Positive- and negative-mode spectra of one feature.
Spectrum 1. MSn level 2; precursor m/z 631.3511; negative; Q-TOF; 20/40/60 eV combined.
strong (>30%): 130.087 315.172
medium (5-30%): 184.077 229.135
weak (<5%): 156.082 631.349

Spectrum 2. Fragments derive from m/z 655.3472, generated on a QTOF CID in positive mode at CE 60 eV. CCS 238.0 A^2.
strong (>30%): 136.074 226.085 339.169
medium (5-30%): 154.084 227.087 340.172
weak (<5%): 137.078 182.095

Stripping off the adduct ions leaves 316.1792 from 631.3511 as [2M-H]-; 316.1790 from 655.3472 as [2M+Na]+.
FORMULA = C18H24N2O3
FRAGMENTS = from the [2M-H]- precursor, 315.172 C18H23N2O3-; 229.135 C14H17N2O-; 184.077 C12H10NO-; 156.082 C11H10N-; 130.087 C6H12NO2-
SMILES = CC(CN(CC)C(=O)Cc1c[nH]c2c(CC)cccc12)C(=O)O
